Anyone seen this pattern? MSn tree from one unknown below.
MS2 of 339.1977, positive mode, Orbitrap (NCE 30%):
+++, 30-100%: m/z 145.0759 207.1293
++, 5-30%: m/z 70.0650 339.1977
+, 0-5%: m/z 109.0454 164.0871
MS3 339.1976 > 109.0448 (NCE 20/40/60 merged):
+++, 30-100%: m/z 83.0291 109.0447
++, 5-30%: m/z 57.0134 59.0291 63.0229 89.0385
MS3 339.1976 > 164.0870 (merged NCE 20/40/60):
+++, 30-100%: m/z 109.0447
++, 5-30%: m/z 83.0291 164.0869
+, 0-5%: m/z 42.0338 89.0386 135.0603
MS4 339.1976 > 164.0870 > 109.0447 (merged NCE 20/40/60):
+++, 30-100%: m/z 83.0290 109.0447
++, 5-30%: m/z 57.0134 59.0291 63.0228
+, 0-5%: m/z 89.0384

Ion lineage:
C20H24FN4+ -(C13H18N4)-> C7H6F+
C20H24FN4+ -(C10H13N3)-> C10H11FN+ -(C3H5N)-> C7H6F+
Q: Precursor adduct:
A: [M+H]+
Q: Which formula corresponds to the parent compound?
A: C20H23FN4
Q: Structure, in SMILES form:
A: Cn1c(CN2CCN(Cc3cccc(F)c3)CC2)nc2ccccc21
